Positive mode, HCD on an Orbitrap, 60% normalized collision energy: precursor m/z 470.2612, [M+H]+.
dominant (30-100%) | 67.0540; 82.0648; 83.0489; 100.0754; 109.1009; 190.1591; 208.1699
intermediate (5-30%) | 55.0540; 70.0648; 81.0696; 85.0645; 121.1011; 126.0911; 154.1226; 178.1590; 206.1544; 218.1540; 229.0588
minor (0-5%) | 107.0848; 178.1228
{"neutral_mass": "469.2552", "candidate_formulas": "C22H33F6N3O (+2.4 ppm), C24H34F3N3O3 (-2.8 ppm), C20H40ClN3O7 (-3.3 ppm), C20H44N3O3PS2 (-4.8 ppm); 57 CHNOPSFCl formulas within 5 ppm", "formula": "C24H34F3N3O3", "class": "Carboxylic acids and derivatives / Amino acids, peptides, and analogues", "smiles": "COC1COCCC1NC1CCC(C(=O)N2CCc3ncc(C(F)(F)F)cc3C2)(C(C)C)C1"}
